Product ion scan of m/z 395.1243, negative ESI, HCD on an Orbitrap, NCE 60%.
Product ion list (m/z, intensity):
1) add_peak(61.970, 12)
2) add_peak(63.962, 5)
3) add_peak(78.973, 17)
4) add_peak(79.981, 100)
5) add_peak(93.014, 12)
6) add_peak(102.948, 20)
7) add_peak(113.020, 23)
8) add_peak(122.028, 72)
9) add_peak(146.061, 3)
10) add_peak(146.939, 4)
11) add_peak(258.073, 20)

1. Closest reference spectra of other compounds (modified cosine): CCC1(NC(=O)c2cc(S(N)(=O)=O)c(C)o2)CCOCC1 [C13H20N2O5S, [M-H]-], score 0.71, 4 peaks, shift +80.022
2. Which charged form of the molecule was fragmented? [M-H]-
3. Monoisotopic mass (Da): 396.1319
4. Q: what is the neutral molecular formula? C19H22F2N2O3S
5. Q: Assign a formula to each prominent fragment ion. 122.028 C3H8NO2S-, 113.020 C6H3F2-, 93.014 C6H2F-, 79.981 H2NO2S-, 78.973 HNO2S-
6. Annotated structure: CC(CNS(=O)(=O)C(C)C)c1ccc(NC(=O)c2cc(F)cc(F)c2)cc1
